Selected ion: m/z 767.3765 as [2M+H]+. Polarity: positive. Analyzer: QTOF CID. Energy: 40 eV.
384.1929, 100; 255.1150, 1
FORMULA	C21H25N3O4
FRAGMENTS	384.1929 C21H26N3O4+
SMILES	Cc1cccc(Oc2cc(CNC(=O)N3CC4COCC(C3)O4)ccn2)c1C
